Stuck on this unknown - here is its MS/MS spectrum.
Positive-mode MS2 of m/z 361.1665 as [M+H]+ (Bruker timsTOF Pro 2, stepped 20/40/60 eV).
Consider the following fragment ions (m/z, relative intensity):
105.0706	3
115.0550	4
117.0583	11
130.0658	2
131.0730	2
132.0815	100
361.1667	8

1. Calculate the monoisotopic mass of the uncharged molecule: 360.1586
2. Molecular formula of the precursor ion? C21H21N4O2+
3. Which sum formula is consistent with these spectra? C21H20N4O2
4. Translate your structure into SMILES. Cc1cc(Oc2ncccn2)ccc1NC(=O)CN1CCc2ccccc21
